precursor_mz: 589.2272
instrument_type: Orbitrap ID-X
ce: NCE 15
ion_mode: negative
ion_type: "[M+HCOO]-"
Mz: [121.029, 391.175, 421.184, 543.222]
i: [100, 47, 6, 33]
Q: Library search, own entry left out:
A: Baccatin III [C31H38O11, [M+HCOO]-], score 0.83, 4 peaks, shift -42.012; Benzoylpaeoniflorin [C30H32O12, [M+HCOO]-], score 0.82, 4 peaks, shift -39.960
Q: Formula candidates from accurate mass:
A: C30H38Cl2F4 (+0.6 ppm), C35H38Cl2O (-1.8 ppm), C16H39Cl2FN8O7 (-2.4 ppm), C15H30F6N10O5 (-2.7 ppm), C29H36O10 (-3.4 ppm); 215 CHNOPSFCl formulas within 5 ppm
Q: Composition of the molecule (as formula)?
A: C29H36O10
Q: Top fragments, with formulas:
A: 543.222 C29H35O10-; 391.175 C21H27O7-; 121.029 C7H5O2-
Q: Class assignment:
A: Lipids and lipid-like molecules > Prenol lipids > Diterpenoids
Q: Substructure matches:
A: ester, ketone, alcohol, benzene ring
Q: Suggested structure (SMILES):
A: CC(=O)OC12COC1CC(O)C1(C)C(=O)C(O)C3=C(C)C(O)CC(O)(C(OC(=O)c4ccccc4)C21)C3(C)C
Q: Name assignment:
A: 10-Deacetylbaccatin III
Q: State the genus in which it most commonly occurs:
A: Taxus
